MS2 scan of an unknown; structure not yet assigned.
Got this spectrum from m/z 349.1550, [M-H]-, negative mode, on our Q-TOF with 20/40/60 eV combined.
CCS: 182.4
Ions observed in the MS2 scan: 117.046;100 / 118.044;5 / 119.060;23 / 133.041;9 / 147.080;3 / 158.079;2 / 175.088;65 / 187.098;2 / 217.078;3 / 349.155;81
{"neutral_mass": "350.1630", "precursor_ion": "C21H21N2O3-", "fragments": "175.088 C10H11N2O-; 133.041 C7H5N2O-; 119.060 C7H7N2-; 118.044 C8H6O-; 117.046 C7H5N2-", "formula": "C21H22N2O3", "rdbe": "12", "groups": "amide; lactam; benzene ring", "smiles": "CC1CN(C(=O)CC2CCOc3ccccc32)c2ccccc2NC1=O", "name": "5-[2-(3,4-dihydro-2H-1-benzopyran-4-yl)acetyl]-3-methyl-2,3,4,5-tetrahydro-1H-1,5-benzodiazepin-2-one"}
